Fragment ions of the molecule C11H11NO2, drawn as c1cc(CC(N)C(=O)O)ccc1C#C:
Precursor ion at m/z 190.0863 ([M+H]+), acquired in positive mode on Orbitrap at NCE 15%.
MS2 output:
strong (>30%): 144.0808 [C10H10N+]
medium (5-30%): 155.0491 [C11H7O+] 173.0598 [C11H9O2+] 190.0864 [C11H12NO2+]
weak (<5%): 127.0542 [C10H7+] 131.0491 [C9H7O+] 145.0649 [C10H9O+]
